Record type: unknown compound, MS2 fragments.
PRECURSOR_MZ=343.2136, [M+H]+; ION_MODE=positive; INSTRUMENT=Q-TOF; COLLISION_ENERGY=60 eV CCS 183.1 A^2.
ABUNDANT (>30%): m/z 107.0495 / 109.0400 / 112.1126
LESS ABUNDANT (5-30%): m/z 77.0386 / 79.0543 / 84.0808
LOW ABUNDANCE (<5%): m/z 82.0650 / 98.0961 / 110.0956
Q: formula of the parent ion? C19H27N4O2+. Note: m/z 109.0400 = C5H5N2O+. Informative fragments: 107.0495 = hydroxybenzyl; 77.0386 = phenyl. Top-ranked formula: C19H26N4O2. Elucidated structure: CCN1CCCC1CN(Cc1ccc(O)cc1)C(=O)c1cn[nH]c1C.
